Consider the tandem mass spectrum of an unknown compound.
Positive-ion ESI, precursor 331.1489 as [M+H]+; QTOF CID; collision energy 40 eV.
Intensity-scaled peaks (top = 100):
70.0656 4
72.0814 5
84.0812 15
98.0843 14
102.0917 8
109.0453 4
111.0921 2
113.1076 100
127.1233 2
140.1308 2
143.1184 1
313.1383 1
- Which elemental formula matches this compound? C15H23FN2O3S
- Deduced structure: Cc1c(F)cccc1S(=O)(=O)N1CCN(CC(C)O)CC1C
- Title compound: 1-[4-(3-fluoro-2-methylbenzenesulfonyl)-3-methylpiperazin-1-yl]propan-2-ol
